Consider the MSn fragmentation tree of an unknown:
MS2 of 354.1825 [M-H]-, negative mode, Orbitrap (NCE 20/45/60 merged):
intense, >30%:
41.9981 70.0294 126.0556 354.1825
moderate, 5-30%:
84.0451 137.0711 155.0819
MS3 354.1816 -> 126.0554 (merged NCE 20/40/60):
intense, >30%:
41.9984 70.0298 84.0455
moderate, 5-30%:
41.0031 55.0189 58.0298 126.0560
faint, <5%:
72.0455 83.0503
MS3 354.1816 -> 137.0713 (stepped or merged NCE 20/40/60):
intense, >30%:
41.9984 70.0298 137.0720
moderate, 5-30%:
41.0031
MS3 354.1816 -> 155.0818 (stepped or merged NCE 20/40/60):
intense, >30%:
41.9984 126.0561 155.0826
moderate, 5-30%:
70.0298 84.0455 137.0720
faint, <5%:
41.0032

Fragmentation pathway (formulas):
C20H24N3O3- -(C14H16N2O)-> C6H8NO2-
C20H24N3O3- -(C13H15NO2)-> C7H9N2O-
C20H24N3O3- -(C13H13NO)-> C7H11N2O2-
FORMULA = C20H25N3O3
SMILES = CC1(C(=O)NC2CC(=O)N(C3CC3c3ccccc3)C2)CCC(=O)NC1
